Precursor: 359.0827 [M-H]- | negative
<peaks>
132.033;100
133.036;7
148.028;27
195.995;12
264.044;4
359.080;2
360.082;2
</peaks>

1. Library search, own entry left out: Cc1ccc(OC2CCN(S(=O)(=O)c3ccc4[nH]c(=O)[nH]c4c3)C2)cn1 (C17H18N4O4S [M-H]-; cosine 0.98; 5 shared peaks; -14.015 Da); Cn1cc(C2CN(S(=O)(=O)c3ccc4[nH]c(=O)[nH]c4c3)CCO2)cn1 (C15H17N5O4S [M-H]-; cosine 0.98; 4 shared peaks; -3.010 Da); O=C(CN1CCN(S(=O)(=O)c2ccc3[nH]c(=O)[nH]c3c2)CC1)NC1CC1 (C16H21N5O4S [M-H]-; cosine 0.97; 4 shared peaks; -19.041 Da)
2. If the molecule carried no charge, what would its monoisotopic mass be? 360.0892
3. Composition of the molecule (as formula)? C16H16N4O4S
4. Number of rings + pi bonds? 11
5. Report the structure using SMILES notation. O=c1[nH]c2ccc(S(=O)(=O)N3CCC(Oc4cccnc4)C3)cc2[nH]1
6. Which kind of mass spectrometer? Bruker timsTOF Pro 2
7. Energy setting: 40 eV
8. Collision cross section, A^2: 176.4
